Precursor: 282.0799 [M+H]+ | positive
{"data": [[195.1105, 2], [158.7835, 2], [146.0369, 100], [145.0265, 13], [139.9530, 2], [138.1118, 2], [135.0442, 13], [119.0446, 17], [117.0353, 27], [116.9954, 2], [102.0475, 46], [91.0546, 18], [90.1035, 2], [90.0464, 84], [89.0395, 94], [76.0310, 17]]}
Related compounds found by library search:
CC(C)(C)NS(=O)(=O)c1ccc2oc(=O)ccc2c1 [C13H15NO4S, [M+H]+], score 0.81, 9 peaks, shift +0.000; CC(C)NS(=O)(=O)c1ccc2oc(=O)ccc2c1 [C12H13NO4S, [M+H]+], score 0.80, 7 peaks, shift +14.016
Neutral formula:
C13H15NO4S
Structure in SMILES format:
CC(C)CNS(=O)(=O)c1ccc2oc(=O)ccc2c1
MS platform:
Bruker timsTOF Pro 2
Which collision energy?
60 eV
Collision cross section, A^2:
169.0
